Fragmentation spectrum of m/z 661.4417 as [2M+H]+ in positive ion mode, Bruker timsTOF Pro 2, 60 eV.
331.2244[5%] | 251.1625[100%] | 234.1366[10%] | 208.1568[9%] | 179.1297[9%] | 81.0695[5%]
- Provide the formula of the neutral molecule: C17H26N6O
- Report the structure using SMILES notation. CCc1nnc2n1CCN(C1CN(C(=O)NC3C=CCCC3)C1)C2
- Proper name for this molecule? N-(cyclohex-2-en-1-yl)-3-{3-ethyl-5H,6H,7H,8H-[1,2,4]triazolo[4,3-a]pyrazin-7-yl}azetidine-1-carboxamide
